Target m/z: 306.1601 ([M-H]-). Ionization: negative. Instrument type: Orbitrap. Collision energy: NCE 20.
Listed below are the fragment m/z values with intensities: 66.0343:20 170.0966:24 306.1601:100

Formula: C19H21N3O
Precursor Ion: C19H20N3O-
Fragments: 66.0343 C4H4N-
Smiles: CC(C)c1cc(C(=O)NCCn2cccc2)c2ccccc2n1
